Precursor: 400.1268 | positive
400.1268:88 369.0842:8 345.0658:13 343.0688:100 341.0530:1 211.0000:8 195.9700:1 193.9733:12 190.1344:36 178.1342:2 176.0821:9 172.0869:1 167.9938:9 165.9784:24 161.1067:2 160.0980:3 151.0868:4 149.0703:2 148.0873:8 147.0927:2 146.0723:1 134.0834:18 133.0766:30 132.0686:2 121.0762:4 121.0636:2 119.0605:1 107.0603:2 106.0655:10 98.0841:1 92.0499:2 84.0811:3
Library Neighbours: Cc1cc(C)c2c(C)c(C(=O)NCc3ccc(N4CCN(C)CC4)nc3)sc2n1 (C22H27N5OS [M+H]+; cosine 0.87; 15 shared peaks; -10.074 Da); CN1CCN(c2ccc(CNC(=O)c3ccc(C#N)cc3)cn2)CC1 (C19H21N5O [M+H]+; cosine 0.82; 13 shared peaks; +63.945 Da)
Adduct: [M+H]+
Formula: C19H21N5OS2
Fragments: 343.0688 C16H15N4OS2+; 190.1344 C11H16N3+; 165.9784 C7H4NS2+; 134.0834 C8H10N2+; 133.0766 C8H9N2+
Smiles: CN1CCN(c2ccc(CNC(=O)c3cnc(-c4ccsc4)s3)cn2)CC1
Instrument: Bruker timsTOF Pro 2
Collision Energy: 20/40/60 eV combined
Ccs: 207.4
